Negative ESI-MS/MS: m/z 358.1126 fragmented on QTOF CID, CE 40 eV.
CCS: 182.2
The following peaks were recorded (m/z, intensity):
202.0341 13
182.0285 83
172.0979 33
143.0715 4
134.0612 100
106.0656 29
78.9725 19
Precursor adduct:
[M-H]-
Which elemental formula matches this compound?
C16H22FNO5S
Elucidated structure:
Cc1ccc(CS(=O)(=O)NCC(C(=O)O)C2CCOCC2)c(F)c1
